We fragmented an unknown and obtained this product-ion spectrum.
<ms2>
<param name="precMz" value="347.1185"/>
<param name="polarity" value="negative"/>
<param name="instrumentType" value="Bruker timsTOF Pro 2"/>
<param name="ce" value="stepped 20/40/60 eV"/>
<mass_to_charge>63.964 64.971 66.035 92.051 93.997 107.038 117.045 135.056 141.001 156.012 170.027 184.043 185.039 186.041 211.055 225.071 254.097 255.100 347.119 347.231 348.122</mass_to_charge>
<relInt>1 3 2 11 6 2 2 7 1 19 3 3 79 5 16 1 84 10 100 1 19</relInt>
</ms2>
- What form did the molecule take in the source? [M-H]-
- Calc. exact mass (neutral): 348.1256
- What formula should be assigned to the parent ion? C16H19N4O3S-
- Annotated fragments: 254.097 C11H16N3O2S-, 211.055 C9H11N2O2S-, 185.039 C7H9N2O2S-, 156.012 C6H6NO2S-, 92.051 C6H6N-
- Label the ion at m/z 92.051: C6H6N-
- m/z 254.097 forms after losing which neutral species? C5H3NO
- Formula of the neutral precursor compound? C16H20N4O3S
- How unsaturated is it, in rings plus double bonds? 9
- Functional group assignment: amide; aniline nitrogen; sulfonamide; benzene ring; piperazine
- Can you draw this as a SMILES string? CNS(=O)(=O)c1ccccc1N1CCN(C(=O)c2ccc[nH]2)CC1
